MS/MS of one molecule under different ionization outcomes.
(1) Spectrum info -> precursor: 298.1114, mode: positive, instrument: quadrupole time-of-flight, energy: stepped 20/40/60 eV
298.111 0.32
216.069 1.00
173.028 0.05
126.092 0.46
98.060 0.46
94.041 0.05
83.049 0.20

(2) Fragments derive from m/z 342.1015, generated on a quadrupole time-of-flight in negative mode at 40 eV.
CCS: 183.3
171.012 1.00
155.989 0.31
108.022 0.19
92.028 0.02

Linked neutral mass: 297.1041 from 298.1114 as [M+H]+; 297.1033 from 342.1015 as [M+HCOO]-
What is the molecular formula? C14H19NO4S. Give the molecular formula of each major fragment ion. from the [M+HCOO]- precursor, 171.012 C7H7O3S-; 108.022 C6H4O2-. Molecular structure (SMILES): C(COc1ccc(S(C)(=O)=O)cc1)NC(=O)C1CCC1.
